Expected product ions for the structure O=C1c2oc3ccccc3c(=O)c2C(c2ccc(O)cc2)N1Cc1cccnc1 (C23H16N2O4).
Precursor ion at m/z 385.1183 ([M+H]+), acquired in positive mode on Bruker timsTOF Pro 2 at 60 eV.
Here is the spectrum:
mz_values <- c(80.050, 92.050, 93.058, 94.066, 107.061, 121.029, 131.051, 135.056, 167.082, 178.078, 205.066, 248.071, 261.055, 264.067, 273.066, 322.086)
intensity_values <- c(14, 100, 70, 64, 26, 15, 26, 64, 11, 13, 25, 31, 16, 22, 11, 15)
CCS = 192.3
